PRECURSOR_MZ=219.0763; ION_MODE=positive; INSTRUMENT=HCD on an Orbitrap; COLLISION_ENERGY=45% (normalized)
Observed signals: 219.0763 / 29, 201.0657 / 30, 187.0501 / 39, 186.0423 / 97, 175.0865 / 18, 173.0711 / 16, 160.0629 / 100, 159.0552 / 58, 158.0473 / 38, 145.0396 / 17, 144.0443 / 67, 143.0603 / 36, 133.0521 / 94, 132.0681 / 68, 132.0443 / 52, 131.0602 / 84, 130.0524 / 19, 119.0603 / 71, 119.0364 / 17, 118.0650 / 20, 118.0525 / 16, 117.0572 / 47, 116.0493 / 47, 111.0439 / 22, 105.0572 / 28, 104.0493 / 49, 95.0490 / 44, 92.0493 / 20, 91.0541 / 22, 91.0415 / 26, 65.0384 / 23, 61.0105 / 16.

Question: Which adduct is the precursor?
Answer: [M+H]+
Question: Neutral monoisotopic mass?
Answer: 218.0691
Question: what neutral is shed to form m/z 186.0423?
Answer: CH5O
Question: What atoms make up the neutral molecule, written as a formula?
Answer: C11H10N2O3
Question: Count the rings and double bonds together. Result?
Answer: 8
Question: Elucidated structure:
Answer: COc1c(C(=O)O)cnn1-c1ccccc1
